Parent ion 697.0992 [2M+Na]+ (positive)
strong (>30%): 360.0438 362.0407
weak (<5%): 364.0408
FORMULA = C16H16ClNO3S
INSTRUMENT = Bruker timsTOF Pro 2
COLLISION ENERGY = 20 eV
CCS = 250.8
